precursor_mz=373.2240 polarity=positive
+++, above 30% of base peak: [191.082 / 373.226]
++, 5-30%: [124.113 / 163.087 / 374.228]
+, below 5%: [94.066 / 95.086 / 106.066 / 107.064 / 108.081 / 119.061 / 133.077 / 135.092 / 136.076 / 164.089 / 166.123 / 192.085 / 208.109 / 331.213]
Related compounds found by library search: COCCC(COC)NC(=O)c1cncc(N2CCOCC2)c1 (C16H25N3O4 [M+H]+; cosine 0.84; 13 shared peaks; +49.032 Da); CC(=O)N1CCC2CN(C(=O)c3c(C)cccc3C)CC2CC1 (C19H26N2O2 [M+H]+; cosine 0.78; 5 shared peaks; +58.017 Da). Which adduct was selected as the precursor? [M+H]+. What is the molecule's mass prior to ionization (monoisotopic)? 372.2161. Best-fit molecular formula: C20H28N4O3. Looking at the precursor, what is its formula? C20H29N4O3+. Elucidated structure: CC(=O)N1CC2CCCC(NC(=O)c3cncc(N4CCOCC4)c3)C2C1. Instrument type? Bruker timsTOF Pro 2. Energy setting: 20/40/60 eV combined. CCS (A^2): 190.8.
